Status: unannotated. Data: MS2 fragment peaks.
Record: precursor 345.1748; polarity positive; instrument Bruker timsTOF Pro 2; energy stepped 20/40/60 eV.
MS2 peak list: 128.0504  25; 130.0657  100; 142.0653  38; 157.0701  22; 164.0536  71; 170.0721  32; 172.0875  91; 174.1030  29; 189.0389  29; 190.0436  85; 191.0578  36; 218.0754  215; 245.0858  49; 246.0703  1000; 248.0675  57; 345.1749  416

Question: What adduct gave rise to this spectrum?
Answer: [M+H]+
Question: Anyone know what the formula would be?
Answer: C18H24N4OS
Question: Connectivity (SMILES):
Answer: CCc1ccccc1-n1cnnc1SCC(=O)NC1CCCCC1
